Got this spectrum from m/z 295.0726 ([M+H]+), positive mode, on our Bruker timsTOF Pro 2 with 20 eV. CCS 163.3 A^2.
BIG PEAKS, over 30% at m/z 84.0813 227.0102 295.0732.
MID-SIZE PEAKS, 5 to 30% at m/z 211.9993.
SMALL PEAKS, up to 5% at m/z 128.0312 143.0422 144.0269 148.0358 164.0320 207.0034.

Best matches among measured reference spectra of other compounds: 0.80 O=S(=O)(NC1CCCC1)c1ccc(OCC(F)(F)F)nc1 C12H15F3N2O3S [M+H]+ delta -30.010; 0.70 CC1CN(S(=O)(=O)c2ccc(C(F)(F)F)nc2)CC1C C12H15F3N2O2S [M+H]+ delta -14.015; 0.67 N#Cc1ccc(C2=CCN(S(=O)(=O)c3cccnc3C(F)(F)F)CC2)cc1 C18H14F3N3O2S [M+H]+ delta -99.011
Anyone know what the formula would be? C11H13F3N2O2S
Please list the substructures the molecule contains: sulfonamide, pyridine, trifluoromethyl
Propose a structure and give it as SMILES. S(=O)(=O)(NC1CC(C)C1)c1ccc(C(F)(F)F)nc1
